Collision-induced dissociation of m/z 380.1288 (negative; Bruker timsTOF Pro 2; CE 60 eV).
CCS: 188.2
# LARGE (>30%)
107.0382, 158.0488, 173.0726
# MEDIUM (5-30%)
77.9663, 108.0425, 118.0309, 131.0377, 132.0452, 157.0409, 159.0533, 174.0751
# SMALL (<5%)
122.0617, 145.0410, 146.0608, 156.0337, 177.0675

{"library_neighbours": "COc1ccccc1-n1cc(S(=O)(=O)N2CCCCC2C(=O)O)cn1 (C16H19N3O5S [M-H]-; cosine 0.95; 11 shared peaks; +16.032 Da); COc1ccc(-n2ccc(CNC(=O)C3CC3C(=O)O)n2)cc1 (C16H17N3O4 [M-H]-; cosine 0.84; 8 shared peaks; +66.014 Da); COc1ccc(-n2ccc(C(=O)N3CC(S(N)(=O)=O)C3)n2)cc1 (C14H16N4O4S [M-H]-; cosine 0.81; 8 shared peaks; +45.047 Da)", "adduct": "[M-H]-", "neutral_mass": "381.1358", "candidate_formulas": "C17H23N3O5S (+0.6 ppm), C16H25ClFNO6 (+1.7 ppm), C11H25F2N3O7S (-5.4 ppm); 111 CHNOPSFCl formulas within 10 ppm", "formula": "C17H23N3O5S", "precursor_ion": "C17H22N3O5S-", "name": "2-[1-(2-methoxyphenyl)-1H-pyrazole-4-sulfonamido]-4-methylhexanoic acid", "smiles": "CCC(C)CC(NS(=O)(=O)c1cnn(-c2ccccc2OC)c1)C(=O)O"}
